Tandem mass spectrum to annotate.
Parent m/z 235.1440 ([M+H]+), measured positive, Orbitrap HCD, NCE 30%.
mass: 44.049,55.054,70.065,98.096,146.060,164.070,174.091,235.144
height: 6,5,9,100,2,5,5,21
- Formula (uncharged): C13H18N2O2
- Structure, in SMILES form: CN1CCC(Nc2ccccc2C(=O)O)CC1
